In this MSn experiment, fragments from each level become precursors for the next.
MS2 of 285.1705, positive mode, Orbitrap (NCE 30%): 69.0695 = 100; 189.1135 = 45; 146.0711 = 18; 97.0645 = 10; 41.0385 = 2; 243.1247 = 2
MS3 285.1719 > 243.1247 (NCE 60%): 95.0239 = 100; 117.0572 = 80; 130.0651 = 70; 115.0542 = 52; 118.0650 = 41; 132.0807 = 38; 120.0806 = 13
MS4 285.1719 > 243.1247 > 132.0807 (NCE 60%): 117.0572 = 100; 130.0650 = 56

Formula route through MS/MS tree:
C16H21N4O+ -(C3H6)-> C13H15N4O+ -(C4H5N3O)-> C9H10N+
Question: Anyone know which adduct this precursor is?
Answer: [M+H]+
Question: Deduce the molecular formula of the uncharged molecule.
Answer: C16H20N4O
Question: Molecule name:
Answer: 6-(4-cyclopentanecarbonylpiperazin-1-yl)pyridine-2-carbonitrile
Question: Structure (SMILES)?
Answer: C1CN(C(=O)C2CCCC2)CCN1c1cccc(C#N)n1
